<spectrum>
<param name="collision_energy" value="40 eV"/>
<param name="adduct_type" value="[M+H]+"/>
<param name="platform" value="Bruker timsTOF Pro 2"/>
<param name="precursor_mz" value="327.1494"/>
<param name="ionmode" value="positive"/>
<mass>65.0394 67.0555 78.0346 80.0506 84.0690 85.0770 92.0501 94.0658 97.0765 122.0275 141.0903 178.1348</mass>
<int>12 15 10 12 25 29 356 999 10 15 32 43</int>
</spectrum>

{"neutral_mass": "326.1413", "formula": "C14H22N4O3S", "smiles": "CCS(=O)(=O)NCC(=O)N1CCN(Cc2cccnc2)CC1"}
